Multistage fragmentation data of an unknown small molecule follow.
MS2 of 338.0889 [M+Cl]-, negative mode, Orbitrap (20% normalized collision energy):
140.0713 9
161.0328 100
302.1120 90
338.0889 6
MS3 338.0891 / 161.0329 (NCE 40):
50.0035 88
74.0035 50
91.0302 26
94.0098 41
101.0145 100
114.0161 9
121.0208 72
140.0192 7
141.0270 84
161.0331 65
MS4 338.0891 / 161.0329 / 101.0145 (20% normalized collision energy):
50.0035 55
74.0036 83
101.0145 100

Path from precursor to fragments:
C13H16ClF3N3O2-, minus C7H12ClNO2 gives C6H4F3N2-, minus F3H3 gives C6HN2-
1. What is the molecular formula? C13H16F3N3O2
2. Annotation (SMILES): O=C(Nc1ccc(C(F)(F)F)nc1)NC1(CO)CCCC1
